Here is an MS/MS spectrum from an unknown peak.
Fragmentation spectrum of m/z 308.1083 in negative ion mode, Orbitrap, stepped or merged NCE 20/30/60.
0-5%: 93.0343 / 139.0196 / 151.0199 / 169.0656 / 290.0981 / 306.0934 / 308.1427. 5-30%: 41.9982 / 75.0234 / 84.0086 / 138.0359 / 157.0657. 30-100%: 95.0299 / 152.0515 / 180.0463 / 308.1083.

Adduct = [M-H]-
Neutral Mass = 309.1165
Precursor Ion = C19H15FNO2-
Fragments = 180.0463 C9H7FNO2-; 152.0515 C8H7FNO-; 95.0299 C6H4F-
Diagnostic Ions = 41.9982 = cyanate
Formula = C19H16FNO2
Rdbe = 12
Groups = amide; alcohol; benzene ring; aryl fluoride
Smiles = O=C(NCC(O)c1cccc2ccccc12)c1cccc(F)c1
